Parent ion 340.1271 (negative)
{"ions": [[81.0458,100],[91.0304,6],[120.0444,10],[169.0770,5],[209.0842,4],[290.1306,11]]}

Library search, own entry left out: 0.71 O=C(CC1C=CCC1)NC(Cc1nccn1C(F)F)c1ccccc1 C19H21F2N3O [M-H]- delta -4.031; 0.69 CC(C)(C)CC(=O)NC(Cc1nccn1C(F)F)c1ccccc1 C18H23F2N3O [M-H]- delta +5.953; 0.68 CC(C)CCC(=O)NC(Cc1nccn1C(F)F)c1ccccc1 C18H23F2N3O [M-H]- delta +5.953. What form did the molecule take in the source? [M-H]-. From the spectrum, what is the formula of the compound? C19H17F2N3O. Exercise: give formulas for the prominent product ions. 290.1306 C18H16N3O-; 120.0444 C7H6NO-; 81.0458 C4H5N2-. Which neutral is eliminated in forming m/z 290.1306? CF2. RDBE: 12. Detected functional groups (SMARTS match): amide; benzene ring; imidazole. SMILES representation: O=C(NC(Cc1nccn1C(F)F)c1ccccc1)c1ccccc1. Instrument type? Bruker timsTOF Pro 2. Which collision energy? 40 eV. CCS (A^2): 179.5.
